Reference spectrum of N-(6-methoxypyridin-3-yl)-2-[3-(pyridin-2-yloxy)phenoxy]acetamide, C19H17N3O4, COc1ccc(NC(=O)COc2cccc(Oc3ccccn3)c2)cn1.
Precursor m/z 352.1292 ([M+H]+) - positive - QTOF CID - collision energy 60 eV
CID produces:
strong (>30%): 77.039 78.034 108.045 109.040 122.048 123.055 124.063 137.071 150.043 151.051 165.067 170.061
medium (5-30%): 80.050 96.045 121.040 122.060
CCS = 177.5
